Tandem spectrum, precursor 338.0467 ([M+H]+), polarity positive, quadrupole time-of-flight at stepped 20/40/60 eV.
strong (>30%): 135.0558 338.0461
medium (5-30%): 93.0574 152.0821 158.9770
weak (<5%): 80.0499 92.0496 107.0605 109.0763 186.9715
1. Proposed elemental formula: C15H13Cl2N3O2
2. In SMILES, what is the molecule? O=C(NCc1cccnc1)NC1COc2c1ccc(Cl)c2Cl
